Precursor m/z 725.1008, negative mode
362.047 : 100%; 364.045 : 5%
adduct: [2M-H]-
formula: C14H18ClNO6S
instrument: Bruker timsTOF Pro 2
collision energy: 20 eV
ccs: 247.1
